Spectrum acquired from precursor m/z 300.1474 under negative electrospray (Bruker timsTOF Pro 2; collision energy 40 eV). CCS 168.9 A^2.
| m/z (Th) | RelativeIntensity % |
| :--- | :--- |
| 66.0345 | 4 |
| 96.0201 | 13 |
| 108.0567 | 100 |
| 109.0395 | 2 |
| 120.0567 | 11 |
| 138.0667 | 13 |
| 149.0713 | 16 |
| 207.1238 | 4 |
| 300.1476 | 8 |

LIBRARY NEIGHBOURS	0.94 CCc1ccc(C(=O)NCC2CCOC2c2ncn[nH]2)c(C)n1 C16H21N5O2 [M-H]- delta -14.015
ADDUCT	[M-H]-
FORMULA	C15H19N5O2
PRECURSOR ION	C15H18N5O2-
SMILES	O=C(NCC1CCOC1c1ncn[nH]1)c1cccn1C1CC1
